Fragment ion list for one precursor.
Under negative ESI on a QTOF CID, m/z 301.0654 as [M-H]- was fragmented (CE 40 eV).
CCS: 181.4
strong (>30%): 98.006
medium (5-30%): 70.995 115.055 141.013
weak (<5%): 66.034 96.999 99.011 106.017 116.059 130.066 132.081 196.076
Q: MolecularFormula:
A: C15H14N2O3S
Q: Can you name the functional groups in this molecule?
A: carboxylic acid; amide; benzene ring; thiazole
Q: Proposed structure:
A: O=C(Cc1cncs1)NC1CC(C(=O)O)c2ccccc21
Q: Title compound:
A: 3-[2-(1,3-thiazol-5-yl)acetamido]-2,3-dihydro-1H-indene-1-carboxylic acid
